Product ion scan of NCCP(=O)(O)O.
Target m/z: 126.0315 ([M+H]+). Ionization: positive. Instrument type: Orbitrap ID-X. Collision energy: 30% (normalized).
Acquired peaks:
strong (>30%): 97.005 109.005
medium (5-30%): 126.031
weak (<5%): 98.000 108.021
